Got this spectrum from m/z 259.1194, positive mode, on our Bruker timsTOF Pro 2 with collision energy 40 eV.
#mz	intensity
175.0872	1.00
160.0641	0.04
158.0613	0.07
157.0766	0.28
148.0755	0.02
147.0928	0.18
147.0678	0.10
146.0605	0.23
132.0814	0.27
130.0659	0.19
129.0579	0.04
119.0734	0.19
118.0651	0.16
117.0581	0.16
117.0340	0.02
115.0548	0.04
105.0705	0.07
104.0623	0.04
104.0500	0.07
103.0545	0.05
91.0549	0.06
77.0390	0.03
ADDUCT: [M+H]+
CANDIDATE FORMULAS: C13H14N4O2 (+1.7 ppm), C8H17F3N4S (-1.9 ppm), C7H20Cl2N6 (-2.0 ppm), C10H15FN4O3 (-2.7 ppm), C11H19N2O3P (-4.7 ppm); 17 CHNOPSFCl formulas within 10 ppm
FORMULA: C13H14N4O2
PRECURSOR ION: C13H15N4O2+
SMILES: Cc1noc(CNc2ccc3c(c2)CCNC3=O)n1
NAME: 6-{[(3-methyl-1,2,4-oxadiazol-5-yl)methyl]amino}-1,2,3,4-tetrahydroisoquinolin-1-one
